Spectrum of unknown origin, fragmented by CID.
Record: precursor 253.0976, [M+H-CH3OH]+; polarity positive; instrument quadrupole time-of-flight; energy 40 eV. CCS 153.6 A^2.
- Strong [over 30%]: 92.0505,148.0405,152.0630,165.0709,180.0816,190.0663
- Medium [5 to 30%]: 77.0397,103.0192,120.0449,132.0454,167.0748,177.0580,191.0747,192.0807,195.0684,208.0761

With [M+H-CH3OH]+ as the ion type, we get M = 253.0976 + 31.0189 = 284.1165.
10 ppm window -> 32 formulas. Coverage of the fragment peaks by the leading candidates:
C7H18FN6O3P +1.2 ppm, 100%
C16H16N2O3 +1.6 ppm, 100%
C13H17FN2O4 -2.5 ppm, 94%
C10H17N6O2P +5.2 ppm, 86%
C9H13FN8O2 +7.0 ppm, 86%
Equal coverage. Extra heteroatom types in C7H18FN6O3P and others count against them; C16H16N2O3 stands (+1.6 ppm, RDBE 10).
Major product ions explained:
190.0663 C14H8N+, loss of CH5NO2
180.0816 C13H10N+, loss of C2H3NO2
148.0405 C8H6NO2+, loss of C7H7N
132.0454 C8H6NO+, loss of C7H7NO
92.0505 C6H6N+, loss of C9H7NO2
Bond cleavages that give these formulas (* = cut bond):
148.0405 *C(=O)c1cccc(C(N)=O)c1
132.0454 *Cc1cccc(NC(*)=O)c1
92.0505 *Nc1cccc(*)c1
Taken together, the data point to C(OC)c1cccc(NC(=O)c2cccc(C(N)=O)c2)c1 (C16H16N2O3).
